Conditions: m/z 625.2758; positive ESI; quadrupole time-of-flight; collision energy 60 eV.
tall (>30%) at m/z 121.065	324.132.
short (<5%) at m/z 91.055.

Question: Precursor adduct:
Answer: [2M+Na]+
Question: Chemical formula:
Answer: C16H19N3O3
Question: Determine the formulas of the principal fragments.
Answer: 324.132 C16H19N3NaO3+; 121.065 C8H9O+
Question: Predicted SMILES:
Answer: COC(C(=O)N1CCCCC1c1ncon1)c1ccccc1
